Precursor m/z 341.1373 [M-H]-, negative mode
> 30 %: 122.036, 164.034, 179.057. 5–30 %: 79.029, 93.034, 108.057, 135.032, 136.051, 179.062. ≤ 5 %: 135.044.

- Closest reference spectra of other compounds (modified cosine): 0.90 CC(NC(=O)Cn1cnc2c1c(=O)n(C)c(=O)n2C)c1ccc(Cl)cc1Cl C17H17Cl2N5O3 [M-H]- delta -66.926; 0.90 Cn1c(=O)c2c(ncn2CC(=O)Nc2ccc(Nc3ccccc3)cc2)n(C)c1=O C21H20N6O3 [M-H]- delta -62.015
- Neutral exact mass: 342.1440
- Candidate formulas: C16H18N6O3 (+1.6 ppm), C14H20F2N6S (+2.2 ppm), C13H22ClF3N4O (+3.4 ppm), C10H20F2N6O5 (-5.1 ppm); 61 CHNOPSFCl formulas within 10 ppm
- Top-ranked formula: C16H18N6O3
- Ring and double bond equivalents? 11
- Translate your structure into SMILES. c1(=O)n(C)c(=O)c2c(ncn2CC(=O)NCCc2ccccn2)n1C
- Which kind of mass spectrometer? Bruker timsTOF Pro 2
- Collision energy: 60 eV
- CCS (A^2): 183.5
